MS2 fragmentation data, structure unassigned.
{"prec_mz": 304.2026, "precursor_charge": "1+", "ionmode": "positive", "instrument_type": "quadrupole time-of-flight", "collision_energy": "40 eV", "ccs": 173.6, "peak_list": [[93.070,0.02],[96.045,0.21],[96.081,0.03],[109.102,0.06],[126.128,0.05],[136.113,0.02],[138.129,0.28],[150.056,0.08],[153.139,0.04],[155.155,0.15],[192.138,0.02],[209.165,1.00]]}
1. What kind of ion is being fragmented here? [M+H]+
2. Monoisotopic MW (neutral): 303.1947
3. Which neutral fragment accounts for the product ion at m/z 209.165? C5H5NO
4. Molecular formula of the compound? C17H25N3O2
5. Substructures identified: amide, secondary amine, pyridine, piperidine, pyrrolidine
6. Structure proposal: CC1CC2(CCNCC2)CN1C(=O)CCn1ccccc1=O
